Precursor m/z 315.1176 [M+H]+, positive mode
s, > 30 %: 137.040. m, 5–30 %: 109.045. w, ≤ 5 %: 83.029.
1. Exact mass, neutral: 314.1100
2. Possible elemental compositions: C14H19FN2O3S (+0.9 ppm), C8H20FN6O2PS (+4.2 ppm), C14H22N2O2S2 (-6.2 ppm), C10H19FN2O8 (-7.1 ppm); 52 CHNOPSFCl formulas within 10 ppm
3. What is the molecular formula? C14H19FN2O3S
4. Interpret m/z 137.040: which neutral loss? C6H14N2O2S
5. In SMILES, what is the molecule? C1CCC(CS(N)(=O)=O)CN1C(=O)c1cc(C)ccc1F
6. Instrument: Bruker timsTOF Pro 2
7. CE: 40 eV
8. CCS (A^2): 166.0
